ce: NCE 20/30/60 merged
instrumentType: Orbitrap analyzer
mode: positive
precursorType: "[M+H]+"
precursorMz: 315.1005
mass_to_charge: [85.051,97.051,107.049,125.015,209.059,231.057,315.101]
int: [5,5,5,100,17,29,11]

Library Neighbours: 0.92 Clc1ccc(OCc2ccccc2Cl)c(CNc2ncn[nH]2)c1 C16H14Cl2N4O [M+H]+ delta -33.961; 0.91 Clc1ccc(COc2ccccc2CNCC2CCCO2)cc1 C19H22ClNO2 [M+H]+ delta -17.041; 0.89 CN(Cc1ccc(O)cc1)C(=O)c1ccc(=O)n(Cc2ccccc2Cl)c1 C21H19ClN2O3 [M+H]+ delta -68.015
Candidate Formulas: C16H15ClN4O (-0.7 ppm), C16H14F4O2 (+0.7 ppm), C13H21ClF2O2S (+4.3 ppm), C13H16ClFN4O2 (-4.3 ppm); 31 CHNOPSFCl formulas within 5 ppm
Formula: C16H15ClN4O
Smiles: C(Oc1ccccc1CNc1ncn[nH]1)c1cccc(Cl)c1
